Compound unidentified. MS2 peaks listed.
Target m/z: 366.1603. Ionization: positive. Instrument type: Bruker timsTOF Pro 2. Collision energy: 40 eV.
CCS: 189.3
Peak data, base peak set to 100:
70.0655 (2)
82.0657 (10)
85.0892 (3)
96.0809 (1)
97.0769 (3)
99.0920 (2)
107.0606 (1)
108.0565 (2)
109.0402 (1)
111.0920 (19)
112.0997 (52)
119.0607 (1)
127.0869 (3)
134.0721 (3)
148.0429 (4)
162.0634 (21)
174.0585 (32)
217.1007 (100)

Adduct [M+H]+ -> M = 366.1603 - 1.0073 = 365.1530 Da
10 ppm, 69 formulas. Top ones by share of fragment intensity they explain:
C16H21ClFN7 -0.2 ppm, 100%
C11H18F3N9O2 -1.5 ppm, 100%
C14H17F2N9O +1.7 ppm, 100%
C16H23N5O3S +2.4 ppm, 100%
C17H16FN9 +4.8 ppm, 100%
Tied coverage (C16H23N5O3S / C17H16FN9). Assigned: C16H23N5O3S | +2.4 ppm | RDBE 8
Consistent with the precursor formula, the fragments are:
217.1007 C9H17N2O2S+, loss of C7H7N3O
174.0585 C7H12NO2S+, loss of C9H12N4O
148.0429 C5H10NO2S+, loss of C11H14N4O
112.0997 C6H12N2+, loss of C10H12N3O3S
111.0920 C6H11N2+, loss of C10H13N3O3S
97.0769 C5H9N2+, loss of C11H15N3O3S
82.0657 C5H8N+, loss of C11H16N4O3S
For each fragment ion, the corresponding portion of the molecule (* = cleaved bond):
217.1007 *CN1CCCN(S(=O)(=O)C2CC2)CC1
112.0997 *CN1CCCN(*)CC1
111.0920 *CN1CCCN(*)CC1
97.0769 *N1CCCN(*)CC1
Formula C16H23N5O3S - structure c1(CN2CCCN(S(=O)(=O)C3CC3)CC2)cc(-c2cnn(C)c2)no1.
